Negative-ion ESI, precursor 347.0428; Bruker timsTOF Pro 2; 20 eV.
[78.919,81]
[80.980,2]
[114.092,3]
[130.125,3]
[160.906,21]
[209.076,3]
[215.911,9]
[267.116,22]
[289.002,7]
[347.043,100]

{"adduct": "[M-H]-", "neutral_mass": "348.0507", "formula": "C13H21BrN2O2S", "neutral_losses": "BrH (hydrogen bromide) to 267.116", "diagnostic_ions": "78.919 = bromide", "smiles": "CC(C)N(CC(C)(C)O)C(=O)NCc1ccc(Br)s1"}
